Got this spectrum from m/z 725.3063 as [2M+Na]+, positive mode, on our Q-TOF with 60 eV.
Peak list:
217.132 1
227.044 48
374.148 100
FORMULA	C20H21N3O3
SMILES	c1(=O)oc2ccccc2n1CCNC(=O)N1CCc2ccccc2C1C
NAME	1-methyl-N-[2-(2-oxo-2,3-dihydro-1,3-benzoxazol-3-yl)ethyl]-1,2,3,4-tetrahydroisoquinoline-2-carboxamide
